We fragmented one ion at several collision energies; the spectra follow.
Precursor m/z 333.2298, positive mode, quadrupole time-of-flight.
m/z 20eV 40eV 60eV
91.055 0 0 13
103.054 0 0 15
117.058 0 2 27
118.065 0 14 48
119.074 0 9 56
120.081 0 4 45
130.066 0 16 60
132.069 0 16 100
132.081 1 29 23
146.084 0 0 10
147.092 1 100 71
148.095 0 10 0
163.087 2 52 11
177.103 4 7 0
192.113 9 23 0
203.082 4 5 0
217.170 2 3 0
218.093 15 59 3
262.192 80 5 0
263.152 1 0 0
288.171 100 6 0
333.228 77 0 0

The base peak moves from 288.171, C16H22N3O2+, at the lowest energy to 132.069, C8H8N2+, at the highest.
What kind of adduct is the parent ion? [M+H]+
Fragment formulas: 288.171 C16H22N3O2+, 262.192 C15H24N3O+, 218.093 C11H12N3O2+, 192.113 C10H14N3O+, 163.087 C9H11N2O+, 147.092 C9H11N2+, 146.084 C9H10N2+, 132.081 C9H10N+
Molecular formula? C18H28N4O2
Propose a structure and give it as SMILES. CCNC(=O)NC(=O)CNc1cccc2c1CN(C(C)C(C)C)C2
